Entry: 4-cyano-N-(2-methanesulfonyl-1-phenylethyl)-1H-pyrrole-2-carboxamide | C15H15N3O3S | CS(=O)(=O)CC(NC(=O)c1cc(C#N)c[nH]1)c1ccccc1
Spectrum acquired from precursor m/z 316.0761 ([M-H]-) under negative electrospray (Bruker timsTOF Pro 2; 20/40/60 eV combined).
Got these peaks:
+++, above 30% of base peak: 236.0833 [C14H10N3O-]. ++, 5-30%: 91.0307 [C5H3N2-]; 78.9866 [CH3O2S-]; 63.9633 [O2S-]. +, below 5%: 134.0365 [C6H4N3O-]; 133.0417 [C7H5N2O-].
CCS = 175.2
